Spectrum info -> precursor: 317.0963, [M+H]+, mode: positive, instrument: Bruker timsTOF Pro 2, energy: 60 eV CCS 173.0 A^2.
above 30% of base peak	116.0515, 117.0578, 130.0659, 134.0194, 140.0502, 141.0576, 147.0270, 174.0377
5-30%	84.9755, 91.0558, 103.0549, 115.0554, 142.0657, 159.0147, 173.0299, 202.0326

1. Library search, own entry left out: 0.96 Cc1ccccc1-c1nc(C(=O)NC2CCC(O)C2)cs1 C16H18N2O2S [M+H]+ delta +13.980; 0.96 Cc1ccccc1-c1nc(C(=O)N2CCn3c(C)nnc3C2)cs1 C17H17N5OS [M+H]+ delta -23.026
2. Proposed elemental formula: C16H16N2O3S
3. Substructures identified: carboxylic acid, amide, benzene ring, thiazole
4. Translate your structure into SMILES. Cc1ccccc1-c1nc(C(=O)N(CC(=O)O)C2CC2)cs1
